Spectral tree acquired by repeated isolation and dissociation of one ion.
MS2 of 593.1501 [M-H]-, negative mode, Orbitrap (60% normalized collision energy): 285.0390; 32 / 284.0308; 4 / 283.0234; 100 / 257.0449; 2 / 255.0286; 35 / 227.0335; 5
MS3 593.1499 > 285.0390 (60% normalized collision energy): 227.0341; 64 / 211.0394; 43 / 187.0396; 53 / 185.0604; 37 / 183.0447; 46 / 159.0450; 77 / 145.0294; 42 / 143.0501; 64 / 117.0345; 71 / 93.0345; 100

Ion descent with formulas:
C27H29O15- -(C12H20O9)-> C15H9O6-
- Molecular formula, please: C27H30O15
- What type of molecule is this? Flavonoids / Flavonoid glycosides
- Candidate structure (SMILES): O(c1c(-c2ccc(O)cc2)oc2cc(OC3OC(C)C(O)C(O)C3O)cc(O)c2c1=O)C1OC(CO)C(O)C(O)C1O
